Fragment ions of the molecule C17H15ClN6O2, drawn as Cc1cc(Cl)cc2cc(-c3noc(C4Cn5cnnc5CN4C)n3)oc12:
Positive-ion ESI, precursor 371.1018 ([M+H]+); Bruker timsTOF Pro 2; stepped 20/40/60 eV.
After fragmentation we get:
82.0659|34;83.0489|96;96.0562|47;97.0625|29;109.0757|170;111.0672|36;123.0672|57;137.0827|1000;205.0170|95;219.0328|33;371.1020|652
